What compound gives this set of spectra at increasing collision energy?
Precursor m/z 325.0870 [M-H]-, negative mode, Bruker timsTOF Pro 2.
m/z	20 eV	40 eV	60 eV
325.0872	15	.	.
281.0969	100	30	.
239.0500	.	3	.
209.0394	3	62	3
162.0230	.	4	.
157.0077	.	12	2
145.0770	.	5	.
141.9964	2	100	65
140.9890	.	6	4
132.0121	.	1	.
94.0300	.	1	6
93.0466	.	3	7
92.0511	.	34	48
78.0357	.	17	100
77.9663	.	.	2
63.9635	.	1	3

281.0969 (C13H17N2O3S-) rules the low-energy spectrum, and 78.0357 (C5H4N-) rules the high-energy one.
Write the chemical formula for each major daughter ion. 281.0969 C13H17N2O3S-; 209.0394 C9H9N2O2S-; 157.0077 C5H5N2O2S-; 141.9964 C5H4NO2S-; 92.0511 C6H6N-; 78.0357 C5H4N-. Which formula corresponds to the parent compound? C14H18N2O5S. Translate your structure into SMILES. c1(C(=O)O)ccc(S(=O)(=O)NC2(CC=C)CCOCC2)cn1.
